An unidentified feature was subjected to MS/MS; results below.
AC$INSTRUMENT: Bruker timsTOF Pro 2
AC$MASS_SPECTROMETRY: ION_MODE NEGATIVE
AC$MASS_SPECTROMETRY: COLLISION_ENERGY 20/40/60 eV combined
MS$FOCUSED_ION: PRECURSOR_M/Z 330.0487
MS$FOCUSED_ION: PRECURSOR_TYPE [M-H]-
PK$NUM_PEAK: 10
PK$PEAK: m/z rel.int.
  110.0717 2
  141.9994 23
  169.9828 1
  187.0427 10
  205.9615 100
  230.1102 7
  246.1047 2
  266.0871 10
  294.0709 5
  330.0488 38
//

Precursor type [M-H]-; M(neutral) = 330.0487 + 1.0073 = 331.0560 Da.
Searched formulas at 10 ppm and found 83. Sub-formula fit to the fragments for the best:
C13H15ClFN3O2S +0.7 ppm, 99%
C8H12F3N5O4S -0.7 ppm, 90%
C10H16ClF2N3O3S -2.8 ppm, 95%
Looks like C13H15ClFN3O2S is the answer: fragments fit, +0.7 ppm, RDBE 7.
Assigned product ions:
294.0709 C13H13FN3O2S-, loss of hydrogen chloride (ClH)
141.9994 C7H4ClF-, loss of C6H10N3O2S
Fragment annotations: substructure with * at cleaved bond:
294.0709 *c1cc(F)ccc1CS(=O)(=O)Cc1nnc(CC)n1C
141.9994 *Cc1ccc(F)cc1Cl
Spectrum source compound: CCc1nnc(CS(=O)(=O)Cc2ccc(F)cc2Cl)n1C, C13H15ClFN3O2S.
